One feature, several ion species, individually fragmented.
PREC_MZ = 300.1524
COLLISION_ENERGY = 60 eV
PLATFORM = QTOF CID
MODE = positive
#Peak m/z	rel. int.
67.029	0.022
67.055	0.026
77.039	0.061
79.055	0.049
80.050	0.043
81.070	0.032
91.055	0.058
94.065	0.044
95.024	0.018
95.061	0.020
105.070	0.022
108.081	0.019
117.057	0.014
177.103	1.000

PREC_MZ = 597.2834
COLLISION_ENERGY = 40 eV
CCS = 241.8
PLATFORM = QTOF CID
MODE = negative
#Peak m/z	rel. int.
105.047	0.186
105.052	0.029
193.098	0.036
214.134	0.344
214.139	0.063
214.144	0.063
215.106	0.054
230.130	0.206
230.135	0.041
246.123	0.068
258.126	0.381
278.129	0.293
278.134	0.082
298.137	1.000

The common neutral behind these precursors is 299.1451 from 300.1524 as [M+H]+; 299.1453 from 597.2834 as [2M-H]-.
formula: C14H19F2N3O2
fragments: from the [M+H]+ precursor, 177.103 C10H13N2O+, 81.070 C6H9+
smiles: O=C(c1cc(C2CCCCC2)n[nH]1)N1CC(O)(C(F)F)C1
name: 1-(3-cyclohexyl-1H-pyrazole-5-carbonyl)-3-(difluoromethyl)azetidin-3-ol
